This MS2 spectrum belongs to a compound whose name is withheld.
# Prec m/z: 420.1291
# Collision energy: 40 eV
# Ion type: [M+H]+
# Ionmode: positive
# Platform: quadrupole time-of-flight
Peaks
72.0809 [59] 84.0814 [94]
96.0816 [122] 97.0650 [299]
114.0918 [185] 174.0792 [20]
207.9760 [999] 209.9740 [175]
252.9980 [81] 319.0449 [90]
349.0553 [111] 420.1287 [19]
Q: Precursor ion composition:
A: C20H27BrN3O2+
Q: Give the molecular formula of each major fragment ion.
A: 349.0553 C16H18BrN2O2+; 207.9760 C9H7BrN+; 114.0918 C6H12NO+; 97.0650 C6H9O+; 96.0816 C6H10N+
Q: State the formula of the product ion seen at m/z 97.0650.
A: C6H9O+
Q: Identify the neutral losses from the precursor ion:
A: C4H9N (pyrrolidine) to 349.0553
Q: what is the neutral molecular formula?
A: C20H26BrN3O2
Q: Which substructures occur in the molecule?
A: amide; tertiary amine; benzene ring; indole; pyrrolidine; aryl bromide
Q: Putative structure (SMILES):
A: O=C(Cc1c[nH]c2cccc(Br)c12)NCC1(N2CCCC2)CCOCC1
